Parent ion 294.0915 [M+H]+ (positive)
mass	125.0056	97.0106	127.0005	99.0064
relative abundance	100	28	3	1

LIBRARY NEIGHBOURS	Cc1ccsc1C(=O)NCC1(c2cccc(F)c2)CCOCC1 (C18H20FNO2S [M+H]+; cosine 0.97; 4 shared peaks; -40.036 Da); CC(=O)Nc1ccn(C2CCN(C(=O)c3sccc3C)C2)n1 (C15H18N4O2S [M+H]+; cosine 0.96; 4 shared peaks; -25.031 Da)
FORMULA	C13H15N3O3S
FRAGMENTS	125.0056 C6H5OS+; 97.0106 C5H5S+
SMILES	Cc1noc(C2COCCN2C(=O)c2ccc(C)s2)n1
INSTRUMENT	Bruker timsTOF Pro 2
COLLISION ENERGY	60 eV
CCS	162.9
